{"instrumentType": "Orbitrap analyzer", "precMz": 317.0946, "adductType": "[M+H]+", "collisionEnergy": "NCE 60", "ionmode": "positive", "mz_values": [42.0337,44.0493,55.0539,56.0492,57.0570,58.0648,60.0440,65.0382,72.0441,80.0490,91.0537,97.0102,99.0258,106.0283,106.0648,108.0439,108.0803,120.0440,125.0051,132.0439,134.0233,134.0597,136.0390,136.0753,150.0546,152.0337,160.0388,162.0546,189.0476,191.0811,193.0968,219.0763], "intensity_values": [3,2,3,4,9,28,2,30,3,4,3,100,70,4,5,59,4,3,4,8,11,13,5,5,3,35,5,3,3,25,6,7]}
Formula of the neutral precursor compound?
C16H16N2O3S
SMILES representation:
CN1CCOc2ccc(NC(=O)Cc3cccs3)cc2C1=O
